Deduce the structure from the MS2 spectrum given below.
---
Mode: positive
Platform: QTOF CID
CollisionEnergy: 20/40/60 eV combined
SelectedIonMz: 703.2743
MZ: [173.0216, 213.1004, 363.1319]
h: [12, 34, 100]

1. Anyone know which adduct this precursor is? [2M+Na]+
2. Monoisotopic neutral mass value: 340.1423
3. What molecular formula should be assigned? C19H20N2O4
4. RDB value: 11
5. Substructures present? amide; lactam; phenol; methoxy; benzene ring
6. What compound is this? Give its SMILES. COc1cccc(C(=O)NC2CC(C)N(c3ccccc3)C2=O)c1O
